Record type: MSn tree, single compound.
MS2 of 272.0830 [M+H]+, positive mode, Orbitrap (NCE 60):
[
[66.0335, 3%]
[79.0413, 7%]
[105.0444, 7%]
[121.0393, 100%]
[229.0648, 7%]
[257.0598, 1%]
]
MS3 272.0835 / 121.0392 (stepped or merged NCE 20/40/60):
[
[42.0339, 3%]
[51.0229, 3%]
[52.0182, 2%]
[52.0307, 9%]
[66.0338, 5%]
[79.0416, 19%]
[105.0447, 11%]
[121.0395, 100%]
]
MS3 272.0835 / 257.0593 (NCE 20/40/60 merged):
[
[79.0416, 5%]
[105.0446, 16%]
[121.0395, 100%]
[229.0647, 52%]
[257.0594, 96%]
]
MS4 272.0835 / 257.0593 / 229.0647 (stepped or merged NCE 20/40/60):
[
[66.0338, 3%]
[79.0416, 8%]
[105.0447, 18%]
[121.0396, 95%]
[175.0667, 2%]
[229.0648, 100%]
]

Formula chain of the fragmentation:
C14H11FN3O2+, minus CH3 gives C13H8FN3O2+, minus CO gives C12H8FN3O+
Assigned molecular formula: C14H10FN3O2
Structure, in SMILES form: c1(-c2nc(-c3ccncc3)no2)cccc(OC)c1F
